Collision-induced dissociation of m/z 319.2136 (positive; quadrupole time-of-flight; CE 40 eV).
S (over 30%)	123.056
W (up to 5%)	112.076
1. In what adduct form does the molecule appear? [M+H]+
2. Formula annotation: C17H26N4O2
3. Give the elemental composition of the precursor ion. C17H27N4O2+
4. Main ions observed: 123.056 C6H7N2O+; 112.076 C6H10NO+
5. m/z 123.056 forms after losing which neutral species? C11H20N2O
6. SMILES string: Cc1c(C(=O)N2CCC(C(=O)N3CCCCC3)CC2)cnn1C
7. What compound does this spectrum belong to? 1-(1,5-dimethyl-1H-pyrazole-4-carbonyl)-4-(piperidine-1-carbonyl)piperidine
